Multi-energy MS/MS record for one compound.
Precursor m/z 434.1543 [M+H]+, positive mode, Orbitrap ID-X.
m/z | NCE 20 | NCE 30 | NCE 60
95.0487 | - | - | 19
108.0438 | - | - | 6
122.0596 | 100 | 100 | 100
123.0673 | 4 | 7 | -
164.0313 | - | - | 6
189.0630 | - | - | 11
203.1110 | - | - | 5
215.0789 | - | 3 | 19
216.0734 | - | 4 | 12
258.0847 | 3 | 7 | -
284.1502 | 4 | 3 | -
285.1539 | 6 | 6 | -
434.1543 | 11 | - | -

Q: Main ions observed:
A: 216.0734 C9H9F3N3+, 215.0789 C10H10F3N2+, 189.0630 C8H8F3N2+, 95.0487 C6H7O+
Q: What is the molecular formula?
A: C19H18F3N7O2
Q: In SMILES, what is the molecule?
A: COc1ccc(-n2nnc(C(=O)N3CCN(c4ccc(C(F)(F)F)cn4)CC3)n2)cc1
